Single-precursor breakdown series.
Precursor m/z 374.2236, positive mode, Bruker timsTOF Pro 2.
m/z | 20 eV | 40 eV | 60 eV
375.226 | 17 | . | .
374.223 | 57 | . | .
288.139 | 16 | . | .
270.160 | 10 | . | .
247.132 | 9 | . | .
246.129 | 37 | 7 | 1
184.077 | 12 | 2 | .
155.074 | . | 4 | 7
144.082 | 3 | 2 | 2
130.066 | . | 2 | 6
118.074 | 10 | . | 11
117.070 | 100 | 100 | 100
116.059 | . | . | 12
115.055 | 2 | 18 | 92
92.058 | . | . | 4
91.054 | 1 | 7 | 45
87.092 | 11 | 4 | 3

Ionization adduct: [M+H]+
Candidate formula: C24H27N3O
What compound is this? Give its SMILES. O=C(CCc1c[nH]c2ccccc12)N1CCN(CC=Cc2ccccc2)CC1
